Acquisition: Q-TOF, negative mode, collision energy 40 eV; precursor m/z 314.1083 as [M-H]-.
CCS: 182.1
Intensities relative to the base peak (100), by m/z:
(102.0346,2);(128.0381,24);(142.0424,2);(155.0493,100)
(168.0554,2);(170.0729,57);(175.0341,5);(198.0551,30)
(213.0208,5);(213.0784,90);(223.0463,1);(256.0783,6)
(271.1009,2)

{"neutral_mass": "315.1154", "formula": "C15H17N5OS", "smiles": "s1nc(CCC)nc1NC(=O)N(C)Cc1ccc(C#N)cc1", "name": "1-[(4-cyanophenyl)methyl]-1-methyl-3-(3-propyl-1,2,4-thiadiazol-5-yl)urea"}
